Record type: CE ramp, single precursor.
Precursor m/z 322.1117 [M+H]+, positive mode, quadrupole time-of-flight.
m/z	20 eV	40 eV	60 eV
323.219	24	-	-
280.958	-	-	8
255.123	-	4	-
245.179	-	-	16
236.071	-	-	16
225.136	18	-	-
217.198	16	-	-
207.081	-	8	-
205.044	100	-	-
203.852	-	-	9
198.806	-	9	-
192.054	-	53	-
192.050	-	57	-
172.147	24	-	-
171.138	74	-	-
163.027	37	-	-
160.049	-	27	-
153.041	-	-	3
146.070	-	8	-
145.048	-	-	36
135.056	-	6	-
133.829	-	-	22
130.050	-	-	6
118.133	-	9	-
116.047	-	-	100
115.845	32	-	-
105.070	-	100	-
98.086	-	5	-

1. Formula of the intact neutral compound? C16H19NO4S
2. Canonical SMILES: c1(OC)ccccc1C1CCCN1S(=O)(=O)c1ccc(C)o1
